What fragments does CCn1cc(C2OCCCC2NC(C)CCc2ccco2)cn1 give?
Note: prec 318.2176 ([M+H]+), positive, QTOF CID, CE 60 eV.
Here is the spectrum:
80.0494 (13), 81.0336 (100), 81.0448 (41), 95.0610 (18), 97.0765 (8), 109.0767 (48), 123.0918 (14), 133.0767 (9)
CCS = 174.6
